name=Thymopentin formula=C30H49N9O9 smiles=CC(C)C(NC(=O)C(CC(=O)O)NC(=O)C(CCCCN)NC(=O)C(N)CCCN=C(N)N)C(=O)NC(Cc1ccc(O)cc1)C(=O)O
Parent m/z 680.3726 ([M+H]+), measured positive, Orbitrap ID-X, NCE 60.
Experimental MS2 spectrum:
70.0647   100 <C4H8N+>
84.0803   60 <C5H10N+>
97.0755   9 <C5H9N2+>
112.0864   38 <C5H10N3+>
129.1018   23 <C6H13N2O+>
140.0814   11 <C6H10N3O+>
157.1078   32 <C6H13N4O+>
191.1174   14
